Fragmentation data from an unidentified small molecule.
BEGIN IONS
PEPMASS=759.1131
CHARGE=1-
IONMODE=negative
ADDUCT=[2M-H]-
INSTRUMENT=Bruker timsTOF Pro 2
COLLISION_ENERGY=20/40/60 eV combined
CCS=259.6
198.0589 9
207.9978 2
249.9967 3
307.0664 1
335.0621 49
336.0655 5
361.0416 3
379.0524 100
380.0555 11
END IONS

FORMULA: C17H17ClN2O4S
SMILES: O=C(O)CN(C(=O)c1csc(-c2ccc(Cl)cc2)n1)C1CCOCC1
